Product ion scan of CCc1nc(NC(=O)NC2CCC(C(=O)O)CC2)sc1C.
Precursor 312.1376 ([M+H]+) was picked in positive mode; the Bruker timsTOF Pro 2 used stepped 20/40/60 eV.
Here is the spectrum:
101.0422, 3
127.0334, 3
128.0407, 12
143.0647, 100
144.1025, 2
169.0438, 10
312.1381, 30
Ion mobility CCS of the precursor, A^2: 173.3
